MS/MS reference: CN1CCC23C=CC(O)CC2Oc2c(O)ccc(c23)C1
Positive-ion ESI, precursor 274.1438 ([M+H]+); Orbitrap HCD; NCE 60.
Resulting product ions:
over 30%: [199.075; 184.052; 55.018]
5 to 30%: [182.072; 181.064; 179.085; 171.080; 153.069; 143.085; 128.062; 58.065; 44.049]
